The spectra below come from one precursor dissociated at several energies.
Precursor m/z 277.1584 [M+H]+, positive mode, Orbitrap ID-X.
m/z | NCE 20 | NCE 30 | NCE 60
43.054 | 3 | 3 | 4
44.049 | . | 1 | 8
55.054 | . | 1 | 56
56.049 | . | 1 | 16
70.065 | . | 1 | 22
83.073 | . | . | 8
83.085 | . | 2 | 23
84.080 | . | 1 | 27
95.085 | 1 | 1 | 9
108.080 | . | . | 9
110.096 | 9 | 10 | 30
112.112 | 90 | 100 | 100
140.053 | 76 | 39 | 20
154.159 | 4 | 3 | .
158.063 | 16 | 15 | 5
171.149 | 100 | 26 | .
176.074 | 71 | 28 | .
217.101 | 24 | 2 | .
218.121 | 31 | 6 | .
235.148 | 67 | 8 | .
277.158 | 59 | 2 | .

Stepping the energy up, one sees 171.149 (C9H19N2O+) lose its lead to 112.112 (C7H14N+).
FRAGMENTS	235.148 C10H23N2O2S+, 218.121 C10H20NO2S+, 217.101 C9H17N2O2S+, 176.074 C7H14NO2S+, 171.149 C9H19N2O+, 158.063 C7H12NOS+, 140.053 C7H10NS+, 112.112 C7H14N+
FORMULA	C12H24N2O3S
SMILES	CCC1CN(S(=O)(=O)C(C)C)CCC1NC(C)=O
